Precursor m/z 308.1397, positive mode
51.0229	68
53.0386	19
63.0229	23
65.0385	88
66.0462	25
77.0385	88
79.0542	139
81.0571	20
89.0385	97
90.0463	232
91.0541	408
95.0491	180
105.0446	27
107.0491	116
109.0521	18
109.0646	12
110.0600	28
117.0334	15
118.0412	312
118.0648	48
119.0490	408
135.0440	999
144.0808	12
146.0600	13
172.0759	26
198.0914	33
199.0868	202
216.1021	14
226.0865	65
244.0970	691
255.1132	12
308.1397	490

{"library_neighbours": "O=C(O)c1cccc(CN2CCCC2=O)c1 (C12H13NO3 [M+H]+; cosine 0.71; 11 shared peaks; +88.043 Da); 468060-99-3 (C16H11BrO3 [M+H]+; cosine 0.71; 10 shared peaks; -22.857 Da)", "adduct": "[M+H]+", "candidate_formulas": "C18H17N3O2 (+1.1 ppm), C13H20F3N3S (-1.9 ppm), C12H23Cl2N5 (-2.0 ppm), C8H15F2N9O2 (+2.4 ppm); 18 CHNOPSFCl formulas within 5 ppm", "formula": "C18H17N3O2", "precursor_ion": "C18H18N3O2+", "smiles": "Cc1ccc(OCc2cccc(C(=O)N3CC(C#N)C3)c2)cn1", "instrument": "Orbitrap ID-X, MSn scans merged into one pseudo-MS2", "collision_energy": "NCE 20/30/40/60 merged"}
